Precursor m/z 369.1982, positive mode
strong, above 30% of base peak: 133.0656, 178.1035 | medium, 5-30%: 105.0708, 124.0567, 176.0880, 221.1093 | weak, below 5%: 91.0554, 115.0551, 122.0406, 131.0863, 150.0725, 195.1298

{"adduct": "[M+H]+", "neutral_mass": "368.1900", "formula": "C22H25FN2O2", "groups": "amide, aniline nitrogen, benzene ring, piperidine, aryl fluoride", "name": "2-(3,4-dihydro-1H-2-benzopyran-1-yl)-N-[1-(4-fluorophenyl)piperidin-4-yl]acetamide", "smiles": "N1(c2ccc(F)cc2)CCC(NC(=O)CC2OCCc3ccccc32)CC1", "instrument": "Bruker timsTOF Pro 2", "collision_energy": "40 eV", "ccs": "183.0"}
